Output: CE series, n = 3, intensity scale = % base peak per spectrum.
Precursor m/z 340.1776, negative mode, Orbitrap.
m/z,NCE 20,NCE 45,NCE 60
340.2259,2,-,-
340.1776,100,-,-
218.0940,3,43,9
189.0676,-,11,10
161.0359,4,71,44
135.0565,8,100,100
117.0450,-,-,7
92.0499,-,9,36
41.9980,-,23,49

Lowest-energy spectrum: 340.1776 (C18H22N5O2-) on top. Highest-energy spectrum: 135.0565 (C7H7N2O-) on top.
Adduct	[M-H]-
Fragments	218.0940 C11H12N3O2-; 189.0676 C10H9N2O2-; 161.0359 C8H5N2O2-; 135.0565 C7H7N2O-; 92.0499 C6H6N-; 41.9980 CNO-
Formula	C18H23N5O2
Smiles	N(C(=O)C(C)N1CCc2c(ncn2CC)C1)c1ccc(C(N)=O)cc1
